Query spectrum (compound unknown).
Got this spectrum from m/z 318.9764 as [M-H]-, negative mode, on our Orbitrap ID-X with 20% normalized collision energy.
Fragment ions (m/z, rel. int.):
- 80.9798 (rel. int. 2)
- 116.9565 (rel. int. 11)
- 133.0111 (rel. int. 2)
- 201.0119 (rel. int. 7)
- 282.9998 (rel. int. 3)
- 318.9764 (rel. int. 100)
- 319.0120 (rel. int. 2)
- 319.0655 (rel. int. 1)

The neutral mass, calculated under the [M-H]- assumption, is 318.9764 + 1.0073 = 319.9837 Da.
Formula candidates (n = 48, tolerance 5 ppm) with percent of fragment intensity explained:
C13H11Cl2FO2S -1.3 ppm, 100%
C9H9ClF4N2S2 +1.5 ppm, 100%
C14H9ClN2OS2 -2.5 ppm, 100%
Spectrum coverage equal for C14H9ClN2OS2 and C13H11Cl2FO2S. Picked C14H9ClN2OS2, -2.5 ppm, RDBE 11.
Peak-by-peak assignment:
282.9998 C14H7N2OS2-, loss of hydrogen chloride (ClH)
116.9565 C4H2ClS-, loss of C10H6N2OS
Candidate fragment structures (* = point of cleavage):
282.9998 *c1ccc(C(=O)Nc2nc(-c3ccccc3)cs2)s1
116.9565 *c1ccc(Cl)s1
Output: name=5-chloro-N-(4-phenyl-1,3-thiazol-2-yl)thiophene-2-carboxamide; formula=C14H9ClN2OS2; smiles=O=C(Nc1nc(-c2ccccc2)cs1)c1ccc(Cl)s1
